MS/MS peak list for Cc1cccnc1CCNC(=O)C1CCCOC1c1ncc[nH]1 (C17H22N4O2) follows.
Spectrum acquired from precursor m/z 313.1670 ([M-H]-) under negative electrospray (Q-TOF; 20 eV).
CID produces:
strong (>30%): 151.0879 194.0940 313.1684
medium (5-30%): 133.0773 164.0836 176.0833
weak (<5%): 121.0774
CCS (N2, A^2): 175.8
